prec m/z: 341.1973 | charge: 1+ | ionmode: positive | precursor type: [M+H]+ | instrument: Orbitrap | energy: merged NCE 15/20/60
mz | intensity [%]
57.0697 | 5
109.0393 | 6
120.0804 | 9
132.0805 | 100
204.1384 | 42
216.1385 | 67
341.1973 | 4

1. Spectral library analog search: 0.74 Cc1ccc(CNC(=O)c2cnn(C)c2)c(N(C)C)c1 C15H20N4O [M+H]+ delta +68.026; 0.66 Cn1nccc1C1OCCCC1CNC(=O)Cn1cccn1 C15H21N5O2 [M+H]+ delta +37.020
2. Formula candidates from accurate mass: C19H24N4O2 (+0.3 ppm), C16H33FO2S2 (-1.7 ppm), C12H21FN10O (+4.8 ppm), C16H30F2O3S (+4.9 ppm); 19 CHNOPSFCl formulas within 5 ppm
3. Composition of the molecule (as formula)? C19H24N4O2
4. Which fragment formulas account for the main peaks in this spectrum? 216.1385 C14H18NO+; 204.1384 C13H18NO+; 132.0805 C9H10N+
5. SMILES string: CC(C)CC(=O)N1CCc2cc(CNC(=O)c3ccnn3C)ccc21
6. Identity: 1-METHYL-N-{[1-(3-METHYLBUTANOYL)-2,3-DIHYDRO-1H-INDOL-5-YL]METHYL}-1H-PYRAZOLE-5-CARBOXAMIDE
